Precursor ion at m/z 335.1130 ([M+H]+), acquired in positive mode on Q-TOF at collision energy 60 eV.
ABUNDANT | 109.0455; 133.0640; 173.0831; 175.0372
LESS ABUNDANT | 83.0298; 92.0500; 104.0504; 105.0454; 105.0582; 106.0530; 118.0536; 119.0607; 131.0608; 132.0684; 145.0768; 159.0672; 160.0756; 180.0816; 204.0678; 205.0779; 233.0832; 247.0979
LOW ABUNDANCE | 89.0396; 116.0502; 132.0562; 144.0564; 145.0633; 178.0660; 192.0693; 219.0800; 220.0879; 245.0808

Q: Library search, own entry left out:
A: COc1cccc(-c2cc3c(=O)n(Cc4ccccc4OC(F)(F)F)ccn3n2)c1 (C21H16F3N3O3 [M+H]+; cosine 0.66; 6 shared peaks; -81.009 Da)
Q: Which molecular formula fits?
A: C16H13F3N4O
Q: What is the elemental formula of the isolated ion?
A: C16H14F3N4O+
Q: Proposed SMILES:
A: FC(F)(F)Oc1cccc(CNc2cccc(-c3nnc[nH]3)c2)c1
